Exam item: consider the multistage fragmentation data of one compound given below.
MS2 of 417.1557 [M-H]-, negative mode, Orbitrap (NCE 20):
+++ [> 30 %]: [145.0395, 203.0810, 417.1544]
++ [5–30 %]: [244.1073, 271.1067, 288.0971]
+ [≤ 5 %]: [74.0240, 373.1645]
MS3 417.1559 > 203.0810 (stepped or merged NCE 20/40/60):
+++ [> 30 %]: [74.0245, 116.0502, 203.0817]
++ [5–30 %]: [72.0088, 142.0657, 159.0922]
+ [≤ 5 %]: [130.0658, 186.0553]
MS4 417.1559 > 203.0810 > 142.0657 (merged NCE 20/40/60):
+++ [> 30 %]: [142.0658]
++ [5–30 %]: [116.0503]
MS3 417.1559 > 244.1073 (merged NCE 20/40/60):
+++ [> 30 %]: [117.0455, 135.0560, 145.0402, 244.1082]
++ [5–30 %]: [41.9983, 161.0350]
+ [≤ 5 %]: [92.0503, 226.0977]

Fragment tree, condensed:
C23H21N4O4- -(C12H10N2O2)-> C11H11N2O2- -(CH3NO2)-> C10H8N-
C23H21N4O4- -(C10H7NO2)-> C13H14N3O2-
{"formula": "C23H22N4O4", "class": "Organic acids and derivatives > Carboxylic acids and derivatives", "smiles": "O=C(CCCn1cnc2ccccc2c1=O)NC(Cc1c[nH]c2ccccc12)C(=O)O"}
